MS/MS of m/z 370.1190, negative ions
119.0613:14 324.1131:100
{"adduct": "[M+HCOO]-", "formula": "C13H19N5O3S", "fragments": "324.1131 C13H18N5O3S-, 119.0613 C7H7N2-", "smiles": "C1CN(C(=O)c2ccnc(C3CC3)n2)CCN1S(=O)(=O)NC", "instrument": "Orbitrap ID-X", "collision_energy": "merged NCE 15/20/60"}
